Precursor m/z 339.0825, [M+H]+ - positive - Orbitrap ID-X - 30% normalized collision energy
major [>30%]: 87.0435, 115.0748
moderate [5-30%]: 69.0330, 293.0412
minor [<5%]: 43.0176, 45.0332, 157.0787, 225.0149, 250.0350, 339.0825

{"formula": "C15H18N2O3S2", "smiles": "CCOC(=O)CCCSc1nc2sc3c(c2c(=O)[nH]1)CCC3"}
